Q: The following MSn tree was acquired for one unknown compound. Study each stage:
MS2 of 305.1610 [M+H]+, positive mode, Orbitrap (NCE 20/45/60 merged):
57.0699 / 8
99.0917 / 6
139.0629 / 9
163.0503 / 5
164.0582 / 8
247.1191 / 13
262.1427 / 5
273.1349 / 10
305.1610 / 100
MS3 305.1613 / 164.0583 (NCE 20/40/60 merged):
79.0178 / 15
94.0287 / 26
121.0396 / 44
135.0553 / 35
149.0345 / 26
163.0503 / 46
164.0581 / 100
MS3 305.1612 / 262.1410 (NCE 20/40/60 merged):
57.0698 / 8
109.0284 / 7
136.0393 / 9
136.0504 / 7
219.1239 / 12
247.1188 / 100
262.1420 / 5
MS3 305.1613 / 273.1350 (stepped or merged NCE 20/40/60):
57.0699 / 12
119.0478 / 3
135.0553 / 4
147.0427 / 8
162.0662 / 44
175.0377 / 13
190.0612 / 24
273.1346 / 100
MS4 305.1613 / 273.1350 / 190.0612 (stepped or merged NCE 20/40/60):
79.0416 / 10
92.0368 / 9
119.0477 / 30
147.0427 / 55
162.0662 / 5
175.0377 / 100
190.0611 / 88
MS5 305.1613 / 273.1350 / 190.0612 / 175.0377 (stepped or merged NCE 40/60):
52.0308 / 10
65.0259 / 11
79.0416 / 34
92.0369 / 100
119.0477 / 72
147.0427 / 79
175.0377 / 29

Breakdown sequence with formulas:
C15H21N4O3+, minus C2H3O gives C13H18N4O2+
C15H21N4O3+, minus CH4O gives C14H17N4O2+
Formula: C15H20N4O3
Smiles: n1[nH]c(Nc2cc(OC)ccc2OC)nc(=O)c1C(C)(C)C
